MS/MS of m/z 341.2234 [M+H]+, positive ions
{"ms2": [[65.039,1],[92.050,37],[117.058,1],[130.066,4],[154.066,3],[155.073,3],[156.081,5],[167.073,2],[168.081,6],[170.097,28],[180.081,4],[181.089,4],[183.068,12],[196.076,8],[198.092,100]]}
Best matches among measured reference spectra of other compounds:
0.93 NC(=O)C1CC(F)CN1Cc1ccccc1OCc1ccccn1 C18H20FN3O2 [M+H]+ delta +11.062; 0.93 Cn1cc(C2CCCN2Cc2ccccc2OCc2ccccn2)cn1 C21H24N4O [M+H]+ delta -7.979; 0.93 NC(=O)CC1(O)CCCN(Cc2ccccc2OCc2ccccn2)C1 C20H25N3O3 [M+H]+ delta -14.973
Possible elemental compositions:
C13H30ClFN6O (+2.2 ppm), C21H28N2O2 (+3.1 ppm), C13H33ClN6S (-4.3 ppm), C16H34FO4P (-5.1 ppm), C16H29ClN6 (+5.6 ppm); 28 CHNOPSFCl formulas within 10 ppm
So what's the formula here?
C21H28N2O2
Which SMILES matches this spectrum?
CC1(C)CC(CNCc2ccccc2OCc2ccccn2)CCO1
Instrument:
Bruker timsTOF Pro 2
Collision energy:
40 eV
Collision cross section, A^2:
183.9
